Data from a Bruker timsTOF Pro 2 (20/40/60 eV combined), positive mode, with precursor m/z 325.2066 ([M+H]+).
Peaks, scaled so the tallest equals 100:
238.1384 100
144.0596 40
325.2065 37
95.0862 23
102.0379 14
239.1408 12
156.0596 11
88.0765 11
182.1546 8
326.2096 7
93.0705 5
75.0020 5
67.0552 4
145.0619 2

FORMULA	C16H28N4OS
FRAGMENTS	238.1384 C12H20N3S+, 156.0596 C6H10N3S+, 144.0596 C5H10N3S+, 95.0862 C7H11+, 88.0765 C4H10NO+
SMILES	CC(C)c1nsc(NCC2(N3CCOCC3)CCCCC2)n1
NAME	N-{[1-(morpholin-4-yl)cyclohexyl]methyl}-3-(propan-2-yl)-1,2,4-thiadiazol-5-amine
